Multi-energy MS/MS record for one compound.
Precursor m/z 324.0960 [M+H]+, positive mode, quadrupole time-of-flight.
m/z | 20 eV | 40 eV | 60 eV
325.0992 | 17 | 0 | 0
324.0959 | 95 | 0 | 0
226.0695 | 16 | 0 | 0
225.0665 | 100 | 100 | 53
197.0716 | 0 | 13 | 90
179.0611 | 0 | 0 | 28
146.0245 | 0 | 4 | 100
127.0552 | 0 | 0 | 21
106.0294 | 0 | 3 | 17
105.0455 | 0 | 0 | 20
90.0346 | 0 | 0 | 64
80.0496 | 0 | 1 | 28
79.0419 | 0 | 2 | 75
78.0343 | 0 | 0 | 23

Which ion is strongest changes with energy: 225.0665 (C13H9N2O2+) at the low end, 146.0245 (C8H4NO2+) at the high end.
Elemental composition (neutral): C15H12F3N3O2
Proposed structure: O=C(Nc1ccccc1C(=O)NCC(F)(F)F)c1ccncc1
